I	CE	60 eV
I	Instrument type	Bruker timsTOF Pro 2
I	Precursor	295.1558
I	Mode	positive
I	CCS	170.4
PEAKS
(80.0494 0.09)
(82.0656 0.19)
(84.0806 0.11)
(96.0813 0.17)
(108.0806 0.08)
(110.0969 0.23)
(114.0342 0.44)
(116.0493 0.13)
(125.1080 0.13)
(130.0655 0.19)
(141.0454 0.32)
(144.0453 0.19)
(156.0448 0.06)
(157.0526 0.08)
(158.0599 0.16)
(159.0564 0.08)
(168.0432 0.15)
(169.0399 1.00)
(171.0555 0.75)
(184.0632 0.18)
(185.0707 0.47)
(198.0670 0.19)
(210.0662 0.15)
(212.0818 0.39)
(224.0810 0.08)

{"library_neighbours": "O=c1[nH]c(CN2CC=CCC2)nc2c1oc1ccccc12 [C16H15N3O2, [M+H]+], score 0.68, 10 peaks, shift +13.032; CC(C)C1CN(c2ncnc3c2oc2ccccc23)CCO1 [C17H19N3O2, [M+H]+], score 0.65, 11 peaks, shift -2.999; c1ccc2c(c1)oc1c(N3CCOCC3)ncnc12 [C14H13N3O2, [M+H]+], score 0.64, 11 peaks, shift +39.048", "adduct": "[M+H]+", "formula": "C17H18N4O", "smiles": "c1ccc2c(c1)oc1c(N3CCN4CCCC4C3)ncnc12"}
